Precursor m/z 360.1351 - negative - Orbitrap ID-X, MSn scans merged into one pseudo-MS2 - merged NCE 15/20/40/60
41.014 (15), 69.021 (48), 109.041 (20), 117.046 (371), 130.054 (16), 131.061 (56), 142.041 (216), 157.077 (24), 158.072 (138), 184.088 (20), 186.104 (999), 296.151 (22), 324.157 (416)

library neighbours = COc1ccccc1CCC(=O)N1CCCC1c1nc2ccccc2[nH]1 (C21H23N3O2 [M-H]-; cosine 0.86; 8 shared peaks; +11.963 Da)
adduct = [M+Cl]-
formula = C16H19N7O
fragments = 324.157 C16H18N7O-; 186.104 C11H12N3-; 158.072 C9H8N3-; 142.041 C8H4N3-; 131.061 C8H7N2-; 117.046 C7H5N2-; 69.021 CHN4-
smiles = O=C(CCCn1cnnn1)N1CCCC1c1nc2ccccc2[nH]1
